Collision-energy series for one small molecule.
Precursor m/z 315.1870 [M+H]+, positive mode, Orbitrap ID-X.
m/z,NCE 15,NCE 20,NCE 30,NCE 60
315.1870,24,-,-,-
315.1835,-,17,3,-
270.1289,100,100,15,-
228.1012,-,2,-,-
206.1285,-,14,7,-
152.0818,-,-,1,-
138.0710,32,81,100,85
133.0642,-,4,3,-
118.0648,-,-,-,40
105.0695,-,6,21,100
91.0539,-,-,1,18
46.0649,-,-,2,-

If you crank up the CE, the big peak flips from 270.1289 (C17H17FNO+) to 105.0695 (C8H9+).
formula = C19H23FN2O
smiles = CN(C)C(CNC(=O)CCc1ccccc1)c1ccc(F)cc1
